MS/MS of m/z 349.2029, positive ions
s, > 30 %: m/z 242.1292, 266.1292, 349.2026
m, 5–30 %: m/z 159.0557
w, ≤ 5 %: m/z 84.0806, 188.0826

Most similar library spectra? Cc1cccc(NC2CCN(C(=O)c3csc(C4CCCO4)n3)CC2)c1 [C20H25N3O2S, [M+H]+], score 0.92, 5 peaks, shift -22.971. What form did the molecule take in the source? [M+H]+. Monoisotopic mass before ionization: 348.1950. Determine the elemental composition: C21H24N4O. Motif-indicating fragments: 84.0806 = tetrahydropyridinium (piperidine type). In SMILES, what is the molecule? c1cc(NC2CCN(C(=O)c3cn4ccc(C)cc4n3)CC2)ccc1C. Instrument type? Bruker timsTOF Pro 2. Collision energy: 20 eV. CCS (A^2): 191.1.
